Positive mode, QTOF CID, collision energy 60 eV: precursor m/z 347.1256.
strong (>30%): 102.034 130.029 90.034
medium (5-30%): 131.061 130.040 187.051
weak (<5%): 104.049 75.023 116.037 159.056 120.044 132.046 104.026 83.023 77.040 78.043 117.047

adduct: [M+H]+
formula: C18H14N6O2
smiles: Cc1noc(-c2ccccc2C(=O)Nc2cccc(-c3nnc[nH]3)c2)n1
